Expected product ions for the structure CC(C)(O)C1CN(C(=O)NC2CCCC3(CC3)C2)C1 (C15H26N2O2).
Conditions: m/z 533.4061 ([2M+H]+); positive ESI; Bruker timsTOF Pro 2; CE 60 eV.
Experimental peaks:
+++, above 30% of base peak: 73.040 [C2H5N2O+], 109.101 [C8H13+], 159.113 [C7H15N2O2+]. ++, 5-30%: 67.054 [C5H7+], 69.070 [C5H9+], 81.070 [C6H9+], 98.097 [C6H12N+], 141.103 [C7H13N2O+], 267.208 [C15H27N2O2+]. +, below 5%: 116.107 [C6H14NO+], 142.085 [C7H12NO2+].
